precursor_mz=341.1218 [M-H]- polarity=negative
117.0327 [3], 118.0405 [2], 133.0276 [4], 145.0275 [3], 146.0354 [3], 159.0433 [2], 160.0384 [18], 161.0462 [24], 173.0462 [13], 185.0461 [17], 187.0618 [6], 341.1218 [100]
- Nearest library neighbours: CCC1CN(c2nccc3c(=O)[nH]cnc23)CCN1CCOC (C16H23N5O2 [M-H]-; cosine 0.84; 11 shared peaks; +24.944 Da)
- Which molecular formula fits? C18H16F2N4O
- SMILES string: O=c1[nH]cnc2c(N3CCC(c4ccc(F)c(F)c4)CC3)nccc12
- Instrument: Orbitrap ID-X
- CE: stepped or merged NCE 20/60
